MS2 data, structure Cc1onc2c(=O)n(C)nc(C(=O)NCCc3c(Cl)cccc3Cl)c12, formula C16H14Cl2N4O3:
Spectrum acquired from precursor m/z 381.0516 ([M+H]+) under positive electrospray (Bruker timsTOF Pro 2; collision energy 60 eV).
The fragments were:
67.0296 7
75.0233 11 <C6H3+>
80.0372 3
81.0454 6
101.0390 69 <C8H5+>
102.0467 100 <C8H6+>
108.0559 3 <C5H6N3+>
129.0450 4
137.0159 69 <C8H6Cl+>
150.0306 13 <C6H4N3O2+>
158.9769 3 <C7H5Cl2+>
166.0608 3 <C7H8N3O2+>
172.9925 21 <C8H7Cl2+>
